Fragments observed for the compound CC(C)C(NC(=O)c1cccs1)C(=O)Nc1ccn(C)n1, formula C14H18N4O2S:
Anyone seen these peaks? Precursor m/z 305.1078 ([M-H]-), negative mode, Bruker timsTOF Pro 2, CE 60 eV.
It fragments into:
{"ions": [[65.0150, 6], [81.0334, 59], [82.9967, 100], [96.0572, 5]]}
